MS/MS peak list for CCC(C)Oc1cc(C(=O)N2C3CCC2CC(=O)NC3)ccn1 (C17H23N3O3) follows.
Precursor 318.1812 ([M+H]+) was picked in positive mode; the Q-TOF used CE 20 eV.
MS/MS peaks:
strong (>30%): 262.120
medium (5-30%): 220.109 244.109
weak (<5%): 245.096
